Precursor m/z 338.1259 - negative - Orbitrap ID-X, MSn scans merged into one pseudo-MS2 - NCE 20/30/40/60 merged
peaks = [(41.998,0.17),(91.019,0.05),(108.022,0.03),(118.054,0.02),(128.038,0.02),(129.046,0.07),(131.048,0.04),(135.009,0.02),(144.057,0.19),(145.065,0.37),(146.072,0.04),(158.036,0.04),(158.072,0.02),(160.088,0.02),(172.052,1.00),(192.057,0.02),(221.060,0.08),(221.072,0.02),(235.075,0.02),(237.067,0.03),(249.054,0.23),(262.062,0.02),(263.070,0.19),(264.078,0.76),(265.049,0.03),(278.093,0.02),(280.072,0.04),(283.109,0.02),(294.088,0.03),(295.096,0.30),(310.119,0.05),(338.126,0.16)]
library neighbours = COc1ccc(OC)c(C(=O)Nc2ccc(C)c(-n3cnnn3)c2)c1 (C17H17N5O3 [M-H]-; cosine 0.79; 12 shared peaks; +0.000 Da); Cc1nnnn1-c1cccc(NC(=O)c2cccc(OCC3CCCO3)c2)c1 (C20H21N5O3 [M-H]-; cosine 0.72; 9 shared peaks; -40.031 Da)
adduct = [M-H]-
candidate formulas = C16H25Cl2F2N (-0.1 ppm), C17H17N5O3 (+0.1 ppm), C10H22F4N3O3P (-0.9 ppm), C11H18N9O2P (+3.2 ppm); 24 CHNOPSFCl formulas within 5 ppm
formula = C17H17N5O3
fragments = 144.057 C8H6N3-, 91.019 C6H3O-, 41.998 CNO-
smiles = COc1cccc(C(=O)Nc2ccc(C)c(-n3cnnn3)c2)c1OC
